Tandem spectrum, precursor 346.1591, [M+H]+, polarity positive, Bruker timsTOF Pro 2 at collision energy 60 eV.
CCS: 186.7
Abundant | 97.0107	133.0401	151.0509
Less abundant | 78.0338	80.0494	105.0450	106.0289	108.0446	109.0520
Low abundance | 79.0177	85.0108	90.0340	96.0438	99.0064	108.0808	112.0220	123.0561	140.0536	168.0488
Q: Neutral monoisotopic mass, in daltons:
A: 345.1511
Q: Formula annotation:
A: C18H23N3O2S
Q: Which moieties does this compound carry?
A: urea, pyridine, thiophene
Q: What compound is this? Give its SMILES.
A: CCN(Cc1cccs1)C(=O)NCc1ccc(OCC2CC2)nc1
Q: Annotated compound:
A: 1-{[6-(cyclopropylmethoxy)pyridin-3-yl]methyl}-3-ethyl-3-[(thiophen-2-yl)methyl]urea
